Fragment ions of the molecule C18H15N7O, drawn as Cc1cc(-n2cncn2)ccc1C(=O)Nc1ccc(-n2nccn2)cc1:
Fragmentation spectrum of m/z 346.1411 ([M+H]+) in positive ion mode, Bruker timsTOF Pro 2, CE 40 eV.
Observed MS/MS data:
m/z: 186.067, abundance: 100, label: C10H8N3O+
m/z: 159.056, abundance: 14
m/z: 132.047, abundance: 8, label: C8H6NO+
m/z: 158.072, abundance: 7, label: C9H8N3+
m/z: 104.050, abundance: 6, label: C7H6N+
m/z: 131.061, abundance: 4
m/z: 160.088, abundance: 3, label: C9H10N3+
m/z: 346.141, abundance: 3, label: C18H16N7O+
